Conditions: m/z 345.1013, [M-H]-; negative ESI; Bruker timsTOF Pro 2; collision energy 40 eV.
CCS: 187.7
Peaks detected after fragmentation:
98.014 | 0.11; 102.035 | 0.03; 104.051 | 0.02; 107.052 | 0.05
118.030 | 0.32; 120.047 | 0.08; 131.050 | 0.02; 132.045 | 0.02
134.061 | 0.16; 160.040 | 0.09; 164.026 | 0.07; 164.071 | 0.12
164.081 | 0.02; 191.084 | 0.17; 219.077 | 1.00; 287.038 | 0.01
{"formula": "C18H19ClN2O3", "groups": "amide, methoxy, benzene ring, aryl chloride", "smiles": "COc1ccc(CNC(=O)CNC(=O)c2ccc(C)cc2Cl)cc1"}
